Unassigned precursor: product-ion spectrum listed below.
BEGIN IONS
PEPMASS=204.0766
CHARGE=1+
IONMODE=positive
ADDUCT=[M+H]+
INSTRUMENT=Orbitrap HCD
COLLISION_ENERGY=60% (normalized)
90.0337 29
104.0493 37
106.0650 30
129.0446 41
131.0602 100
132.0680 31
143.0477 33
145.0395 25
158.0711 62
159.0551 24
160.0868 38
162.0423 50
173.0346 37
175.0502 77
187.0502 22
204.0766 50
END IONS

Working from [M+H]+: M = 204.0766 - 1.0073 = 203.0693 Da.
Got 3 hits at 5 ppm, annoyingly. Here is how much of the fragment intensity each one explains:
C10H9N3O2 -0.8 ppm, 100%
C7H13ClF3N +2.3 ppm, 0%
C5H10ClN7 +3.5 ppm, 0%
The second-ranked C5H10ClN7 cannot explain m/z 131.0602, whereas C10H9N3O2 assigns it as C8H7N2+.
The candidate C10H9N3O2 wins on explained fragment intensity; error -0.8 ppm, RDBE 8.
Here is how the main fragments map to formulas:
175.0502 C9H7N2O2+, loss of CH3N
160.0868 C9H10N3+, loss of carbon dioxide (CO2)
158.0711 C9H8N3+, loss of formic acid (or H2O + CO) (CH2O2)
131.0602 C8H7N2+, loss of C2H3NO2
129.0446 C8H5N2+, loss of C2H5NO2
Pieces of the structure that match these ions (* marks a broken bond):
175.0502 *c1ncnc2cc(C(=O)O)ccc12
160.0868 *c1ccc2c(NC)ncnc2c1
158.0711 *c1ccc2c(NC)ncnc2c1
131.0602 *c1ccc2c(*)ncnc2c1
Note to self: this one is CNc1ncnc2cc(C(=O)O)ccc12, C10H9N3O2.
